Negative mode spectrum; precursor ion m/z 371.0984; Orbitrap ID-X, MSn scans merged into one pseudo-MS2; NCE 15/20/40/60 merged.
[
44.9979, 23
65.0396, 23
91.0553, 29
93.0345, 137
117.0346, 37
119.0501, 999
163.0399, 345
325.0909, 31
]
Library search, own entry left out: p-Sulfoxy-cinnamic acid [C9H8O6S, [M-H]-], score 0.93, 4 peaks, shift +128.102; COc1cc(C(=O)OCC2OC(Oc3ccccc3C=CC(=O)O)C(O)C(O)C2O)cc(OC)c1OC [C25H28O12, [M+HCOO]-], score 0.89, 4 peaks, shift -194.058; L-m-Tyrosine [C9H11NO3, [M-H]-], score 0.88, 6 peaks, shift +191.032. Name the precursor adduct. [M+HCOO]-. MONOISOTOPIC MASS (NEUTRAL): 326.1002. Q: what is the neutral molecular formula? C15H18O8. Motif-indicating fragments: 163.0399 = coumarate. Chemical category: Carbohydrates and carbohydrate conjugates. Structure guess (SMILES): O=C(O)C=Cc1ccc(OC2OC(CO)C(O)C(O)C2O)cc1. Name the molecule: 4-O-beta-D-glucosyl-4-coumaric acid.
